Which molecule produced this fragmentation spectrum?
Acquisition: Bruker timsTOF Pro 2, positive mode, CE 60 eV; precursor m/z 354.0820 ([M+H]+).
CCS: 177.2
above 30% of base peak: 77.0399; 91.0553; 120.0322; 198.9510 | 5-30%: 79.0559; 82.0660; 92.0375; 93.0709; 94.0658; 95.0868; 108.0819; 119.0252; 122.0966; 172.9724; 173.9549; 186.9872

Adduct [M+H]+ -> M = 354.0820 - 1.0073 = 353.0747 Da
The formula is C15H20BrN3O2 (+2.4 ppm, RDBE 7).
What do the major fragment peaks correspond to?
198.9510 C6H4BrN2O+, loss of C9H17NO
120.0322 C6H4N2O+, loss of C9H17BrNO
94.0658 C6H8N+, loss of C9H13BrN2O2
91.0553 C7H7+, loss of C8H14BrN3O2
77.0399 C6H5+, loss of C9H16BrN3O2
Output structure COC1CC(N(C)C(=O)Nc2ccncc2Br)C12CCC2, formula C15H20BrN3O2.
